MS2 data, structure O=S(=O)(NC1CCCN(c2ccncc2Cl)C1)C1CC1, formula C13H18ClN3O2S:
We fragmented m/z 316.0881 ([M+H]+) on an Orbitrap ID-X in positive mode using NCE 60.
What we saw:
strong (>30%): 127.018 141.021 [C6H6ClN2+] 142.029 154.029 155.037 [C7H8ClN2+] 195.068 [C10H12ClN2+]
medium (5-30%): 113.003 128.014 129.021 [C5H6ClN2+] 147.092 [C9H11N2+] 167.037 [C8H8ClN2+] 182.061
